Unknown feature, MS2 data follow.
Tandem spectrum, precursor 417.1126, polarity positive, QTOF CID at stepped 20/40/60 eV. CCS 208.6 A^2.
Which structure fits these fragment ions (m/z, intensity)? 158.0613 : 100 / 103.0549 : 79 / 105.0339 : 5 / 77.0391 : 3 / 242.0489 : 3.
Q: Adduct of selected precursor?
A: [M+H]+
Q: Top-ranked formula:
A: C20H20N2O6S
Q: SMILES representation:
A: COc1ccc(C(=O)OCc2ncc(-c3ccccc3)o2)cc1S(=O)(=O)N(C)C
